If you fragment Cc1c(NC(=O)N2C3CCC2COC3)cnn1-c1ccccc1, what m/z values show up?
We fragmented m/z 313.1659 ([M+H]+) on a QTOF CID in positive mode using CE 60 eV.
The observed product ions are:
118.065 = 50.7%
130.066 = 100.0%
131.066 = 53.5%
145.077 = 90.7% C9H9N2+
156.068 = 30.8% C10H8N2+
157.074 = 80.4%
172.087 = 37.3% C10H10N3+
200.082 = 56.3% C11H10N3O+
